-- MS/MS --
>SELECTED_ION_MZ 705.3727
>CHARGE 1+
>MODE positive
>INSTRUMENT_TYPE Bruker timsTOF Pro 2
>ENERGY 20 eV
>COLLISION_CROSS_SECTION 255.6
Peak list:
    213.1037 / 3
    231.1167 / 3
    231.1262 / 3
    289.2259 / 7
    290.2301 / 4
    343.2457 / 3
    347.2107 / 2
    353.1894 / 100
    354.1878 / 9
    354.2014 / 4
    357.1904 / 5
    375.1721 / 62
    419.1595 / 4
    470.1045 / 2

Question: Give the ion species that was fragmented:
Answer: [2M+H]+
Question: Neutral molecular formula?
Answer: C18H28N2O3S
Question: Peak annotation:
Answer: 353.1894 C18H29N2O3S+
Question: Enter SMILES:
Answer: Cc1cccc(CS(=O)(=O)N2CCCC(CNC(=O)C(C)C)C2)c1
Question: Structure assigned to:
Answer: 2-methyl-N-({1-[(3-methylphenyl)methanesulfonyl]piperidin-3-yl}methyl)propanamide
